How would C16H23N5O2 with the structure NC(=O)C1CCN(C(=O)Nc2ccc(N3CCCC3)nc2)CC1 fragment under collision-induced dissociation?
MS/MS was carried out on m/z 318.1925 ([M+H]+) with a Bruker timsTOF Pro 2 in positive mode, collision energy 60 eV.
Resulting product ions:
91.029:2[C5H3N2+] 119.024:25[C6H3N2O+] 121.040:5[C6H5N2O+] 136.051:5[C6H6N3O+] 148.051:100[C7H6N3O+] 160.051:5[C8H6N3O+] 162.067:2[C8H8N3O+] 173.059:3 188.083:44[C10H10N3O+] 190.098:30[C10H12N3O+]
CCS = 182.9
